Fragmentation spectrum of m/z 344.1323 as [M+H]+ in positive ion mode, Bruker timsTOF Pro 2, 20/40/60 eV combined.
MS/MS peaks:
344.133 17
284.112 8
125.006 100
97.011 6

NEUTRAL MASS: 343.1242
PRECURSOR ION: C19H22NO3S+
FRAGMENTS: 284.112 C17H18NOS+, 125.006 C6H5OS+, 97.011 C5H5S+
FORMULA: C19H21NO3S
RDBE: 10
GROUPS: ester; amide; methoxy; benzene ring; piperidine; thiophene
SMILES: COC(=O)C1(c2ccccc2)CCN(C(=O)c2sccc2C)CC1
